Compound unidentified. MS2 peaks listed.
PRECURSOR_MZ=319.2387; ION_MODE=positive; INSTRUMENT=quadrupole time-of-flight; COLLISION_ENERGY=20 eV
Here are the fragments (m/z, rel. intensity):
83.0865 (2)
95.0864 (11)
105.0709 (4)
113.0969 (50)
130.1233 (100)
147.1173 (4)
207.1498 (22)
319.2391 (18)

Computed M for [M+H]+: 319.2387 - 1.0073 = 318.2314
10 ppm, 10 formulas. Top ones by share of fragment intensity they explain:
C16H31FN2O3 -1.4 ppm, 84%
C19H30N2O2 +2.2 ppm, 100%
C12H27FN8O +7.0 ppm, 84%
Fragments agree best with C19H30N2O2, which has 6 rings plus double bonds and a +2.2 ppm error.
What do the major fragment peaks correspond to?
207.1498 C12H19N2O+, loss of C7H12O
147.1173 C11H15+, loss of C8H16N2O2
130.1233 C7H16NO+, loss of C12H15NO
113.0969 C7H13O+, loss of C12H18N2O
105.0709 C8H9+, loss of C11H22N2O2
95.0864 C7H11+, loss of C12H20N2O2
Hence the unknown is C1C(NC(=O)NCc2ccccc2CC(C)C)CCOC1CC, corresponding to C19H30N2O2.
Similar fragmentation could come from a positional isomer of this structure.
